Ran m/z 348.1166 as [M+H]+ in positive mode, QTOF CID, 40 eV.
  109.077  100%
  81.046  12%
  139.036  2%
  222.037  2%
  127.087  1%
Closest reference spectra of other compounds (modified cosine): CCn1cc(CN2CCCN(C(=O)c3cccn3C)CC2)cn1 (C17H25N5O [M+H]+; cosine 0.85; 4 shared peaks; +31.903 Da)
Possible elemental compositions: C8H17F3N7O3P (+3.1 ppm), C17H15F2N3O3 (+3.4 ppm), C13H19F5NO2P (+5.7 ppm), C13H22N3O4PS (+7.1 ppm), C8H23ClN7O2PS (+9.6 ppm); 81 CHNOPSFCl formulas within 10 ppm
Molecular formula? C17H15F2N3O3
Anyone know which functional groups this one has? ester; benzene ring; pyrazole; aryl fluoride
Please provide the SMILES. O=C(Cc1coc(-c2ccc(F)c(F)c2)n1)OCCCn1cccn1
